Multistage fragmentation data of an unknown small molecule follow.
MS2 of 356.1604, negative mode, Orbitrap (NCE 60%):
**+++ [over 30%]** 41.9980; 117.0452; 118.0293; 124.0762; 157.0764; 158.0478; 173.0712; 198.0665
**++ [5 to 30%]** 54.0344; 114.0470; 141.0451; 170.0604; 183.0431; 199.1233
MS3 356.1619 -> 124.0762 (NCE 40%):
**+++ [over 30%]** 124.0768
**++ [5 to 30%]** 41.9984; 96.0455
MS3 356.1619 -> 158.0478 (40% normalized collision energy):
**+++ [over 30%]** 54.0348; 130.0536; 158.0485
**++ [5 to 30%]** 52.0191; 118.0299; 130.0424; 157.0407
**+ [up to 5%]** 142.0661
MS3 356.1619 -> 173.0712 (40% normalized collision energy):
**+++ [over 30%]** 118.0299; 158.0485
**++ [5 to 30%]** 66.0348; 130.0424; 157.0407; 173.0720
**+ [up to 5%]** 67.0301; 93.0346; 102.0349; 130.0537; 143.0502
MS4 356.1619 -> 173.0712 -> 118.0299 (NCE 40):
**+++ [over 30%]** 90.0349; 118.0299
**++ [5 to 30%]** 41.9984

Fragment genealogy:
C19H22N3O4- -(C12H12N2O3)-> C7H10NO-
C19H22N3O4- -(C10H16NO3)-> C9H6N2O-
C19H22N3O4- -(C9H13NO3)-> C10H9N2O- -(C3H5N)-> C7H4NO-
Precursor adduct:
[M-H]-
Give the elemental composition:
C19H23N3O4
Suggested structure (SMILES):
COc1ccccc1-c1nn(C)cc1C(=O)NC1CCC(C(=O)O)CC1
